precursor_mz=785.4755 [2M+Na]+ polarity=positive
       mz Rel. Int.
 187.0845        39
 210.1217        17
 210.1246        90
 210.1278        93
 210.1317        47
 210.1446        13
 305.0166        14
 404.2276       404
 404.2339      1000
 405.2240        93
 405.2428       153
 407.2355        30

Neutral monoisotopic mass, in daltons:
381.2416
State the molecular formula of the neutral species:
C23H31N3O2
Which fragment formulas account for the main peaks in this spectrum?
210.1278 C15H16N+, 187.0845 C9H12N2NaO+
Substructures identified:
alcohol, aniline nitrogen, urea, benzene ring, pyrrolidine
Inferred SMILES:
c1(CNC(=O)N2CC(C)C(C)(CO)C2)ccc(N(CC)c2ccccc2)cc1
MS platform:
Bruker timsTOF Pro 2
Collision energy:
60 eV
CCS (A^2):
268.4
